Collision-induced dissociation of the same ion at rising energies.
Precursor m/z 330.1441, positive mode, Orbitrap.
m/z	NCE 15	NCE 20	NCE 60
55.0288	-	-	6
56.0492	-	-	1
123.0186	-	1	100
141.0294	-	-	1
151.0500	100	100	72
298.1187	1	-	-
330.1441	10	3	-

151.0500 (C7H7N2O2+) is most intense at low collision energy but is overtaken by 123.0186 (C5H3N2O2+) at high collision energy.
1. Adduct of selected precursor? [M+H]+
2. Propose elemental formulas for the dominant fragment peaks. 151.0500 C7H7N2O2+; 123.0186 C5H3N2O2+
3. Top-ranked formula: C17H19N3O4
4. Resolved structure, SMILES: N(C(=O)c1cnn2c1OCCC2)C(Cc1ccccc1)C(=O)OC
